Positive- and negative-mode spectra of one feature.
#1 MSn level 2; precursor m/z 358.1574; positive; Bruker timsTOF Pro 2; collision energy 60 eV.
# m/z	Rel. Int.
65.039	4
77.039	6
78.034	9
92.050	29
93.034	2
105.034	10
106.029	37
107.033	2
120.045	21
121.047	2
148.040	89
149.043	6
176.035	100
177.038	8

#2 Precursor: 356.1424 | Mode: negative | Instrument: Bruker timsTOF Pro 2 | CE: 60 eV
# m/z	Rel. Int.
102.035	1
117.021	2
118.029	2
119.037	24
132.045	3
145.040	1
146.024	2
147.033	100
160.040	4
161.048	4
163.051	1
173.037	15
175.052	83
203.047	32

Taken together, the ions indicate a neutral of 357.1501 from 358.1574 as [M+H]+, 357.1497 from 356.1424 as [M-H]-.
FORMULA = C19H20FN3O3
FRAGMENTS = from the [M-H]- precursor, 203.047 C10H7N2O3-, 175.052 C9H7N2O2-, 161.048 C9H7NO2-, 147.033 C8H5NO2-, 119.037 C7H5NO-
SMILES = CN(C)C(CNC(=O)c1ccc2c(c1)OCC(=O)N2)c1cccc(F)c1
